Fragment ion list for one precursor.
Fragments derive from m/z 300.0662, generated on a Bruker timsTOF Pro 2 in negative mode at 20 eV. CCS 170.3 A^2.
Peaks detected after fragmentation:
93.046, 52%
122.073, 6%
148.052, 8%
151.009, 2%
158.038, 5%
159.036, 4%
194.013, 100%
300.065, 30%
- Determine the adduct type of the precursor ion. [M-H]-
- Assignment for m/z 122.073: C6H8N3-
- Which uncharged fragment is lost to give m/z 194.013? C6H6N2
- Composition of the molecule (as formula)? C14H12ClN5O
- RDBE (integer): 11
- List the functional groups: amide; pyridine; imidazole; pyrazole; aryl chloride
- Suggested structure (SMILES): O=C(c1cnn2cccc(Cl)c12)N1CCc2nc[nH]c2C1
- Assigned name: 4-chloro-3-{3H,4H,5H,6H,7H-imidazo[4,5-c]pyridine-5-carbonyl}pyrazolo[1,5-a]pyridine
